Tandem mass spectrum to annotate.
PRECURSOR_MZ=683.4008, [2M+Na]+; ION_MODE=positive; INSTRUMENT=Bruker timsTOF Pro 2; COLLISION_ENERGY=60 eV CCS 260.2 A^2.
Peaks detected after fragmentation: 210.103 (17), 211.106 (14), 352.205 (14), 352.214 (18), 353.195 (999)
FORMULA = C18H26N4O2
SMILES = CC1CN(C(=O)CN(C)Cc2nc3ccccc3n2C)CC(C)O1
